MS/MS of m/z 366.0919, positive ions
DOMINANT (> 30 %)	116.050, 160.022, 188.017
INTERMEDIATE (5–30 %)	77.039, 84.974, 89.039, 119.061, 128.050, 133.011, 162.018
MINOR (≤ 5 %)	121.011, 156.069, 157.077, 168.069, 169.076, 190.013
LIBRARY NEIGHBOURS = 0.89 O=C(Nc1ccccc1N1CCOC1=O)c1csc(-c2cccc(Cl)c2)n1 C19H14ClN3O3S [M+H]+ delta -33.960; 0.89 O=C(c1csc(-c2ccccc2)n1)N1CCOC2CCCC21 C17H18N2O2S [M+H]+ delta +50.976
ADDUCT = [M+H]+
CANDIDATE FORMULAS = C13H14F3N3O6 (+3.2 ppm), C19H15N3O3S (+3.3 ppm), C21H13F2NO3 (-4.7 ppm), C11H14ClF2N7O3 (+8.6 ppm); 123 CHNOPSFCl formulas within 10 ppm
FORMULA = C19H15N3O3S
FRAGMENTS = 188.017 C10H6NOS+; 160.022 C9H6NS+; 128.050 C9H6N+; 116.050 C8H6N+; 77.039 C6H5+
GROUPS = amide, carbamate, benzene ring, thiazole
SMILES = O=C(Nc1ccccc1N1CCOC1=O)c1csc(-c2ccccc2)n1
INSTRUMENT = Bruker timsTOF Pro 2
COLLISION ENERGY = 60 eV
CCS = 181.4
